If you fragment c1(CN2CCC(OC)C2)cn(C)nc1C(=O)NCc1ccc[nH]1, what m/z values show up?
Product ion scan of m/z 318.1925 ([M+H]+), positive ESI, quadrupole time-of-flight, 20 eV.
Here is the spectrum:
318.1929  0.61, 251.1513  0.02, 239.1510  1.00, 222.1243  0.03, 188.0826  0.05, 138.0668  0.13
